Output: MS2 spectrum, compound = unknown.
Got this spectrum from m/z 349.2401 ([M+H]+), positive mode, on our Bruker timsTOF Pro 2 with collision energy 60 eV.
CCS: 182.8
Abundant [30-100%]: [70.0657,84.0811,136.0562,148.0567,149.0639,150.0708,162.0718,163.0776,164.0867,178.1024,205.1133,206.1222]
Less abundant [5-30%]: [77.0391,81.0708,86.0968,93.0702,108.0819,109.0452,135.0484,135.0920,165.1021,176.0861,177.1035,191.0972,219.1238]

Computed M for [M+H]+: 349.2401 - 1.0073 = 348.2328
Formula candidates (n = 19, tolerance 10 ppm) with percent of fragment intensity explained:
C19H29FN4O +0.8 ppm, 94%
C18H36O4S -1.7 ppm, 59%
C11H28N10O3 -5.1 ppm, 57%
C12H26F2N10 +5.2 ppm, 51%
C14H32N6O2S +6.0 ppm, 90%
Annotation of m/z 109.0452 as C7H6F+ requires C19H29FN4O; C14H32N6O2S cannot supply it.
Looks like C19H29FN4O is the answer: fragments fit, +0.8 ppm, RDBE 7.
Working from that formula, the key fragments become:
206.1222 C12H15FN2+, loss of C7H15N2O
178.1024 C11H13FN+, loss of C8H17N3O
164.0867 C10H11FN+, loss of C9H19N3O
162.0718 C10H9FN+, loss of C9H21N3O
150.0708 C9H9FN+, loss of C10H21N3O
149.0639 C9H8FN+, loss of C10H22N3O
148.0567 C9H7FN+, loss of C10H23N3O
136.0562 C8H7FN+, loss of C11H23N3O
84.0811 C5H10N+, loss of C14H20FN3O
Record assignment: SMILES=CCN1CCN(c2ccc(F)cc2C(C)NC(=O)C2CCCN2)CC1; formula=C19H29FN4O
